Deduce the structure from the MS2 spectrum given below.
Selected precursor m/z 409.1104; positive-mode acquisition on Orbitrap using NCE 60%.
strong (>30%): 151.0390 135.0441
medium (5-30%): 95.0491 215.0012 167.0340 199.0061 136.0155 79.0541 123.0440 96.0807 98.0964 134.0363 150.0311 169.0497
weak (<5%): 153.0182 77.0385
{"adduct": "[M+NH4]+", "neutral_mass": "391.0759", "precursor_ion": "C15H25N2O7S2+", "fragments": "215.0012 C8H7O5S+; 199.0061 C8H7O4S+; 151.0390 C8H7O3+; 135.0441 C8H7O2+; 95.0491 C6H7O+", "diagnostic_ions": "135.0441 = methylenedioxybenzyl or methoxybenzoyl", "formula": "C15H21NO7S2", "rdbe": "6", "groups": "carboxylic acid, methoxy, sulfonamide, benzene ring", "smiles": "COc1ccc(S(=O)(=O)N2CCCC(S(C)(=O)=O)CC2)cc1C(=O)O"}
